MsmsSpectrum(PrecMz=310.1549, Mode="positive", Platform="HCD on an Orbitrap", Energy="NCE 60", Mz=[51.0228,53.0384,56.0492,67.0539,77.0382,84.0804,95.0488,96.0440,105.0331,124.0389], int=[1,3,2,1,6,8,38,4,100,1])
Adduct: [M+H]+
Fragments: 105.0331 C7H5O+; 96.0440 C5H6NO+; 95.0488 C6H7O+; 84.0804 C5H10N+; 77.0382 C6H5+
Formula: C18H19N3O2
Rdbe: 11
Smiles: O=C(NC1CCCN(C(=O)c2ccccc2)C1)c1ccccn1
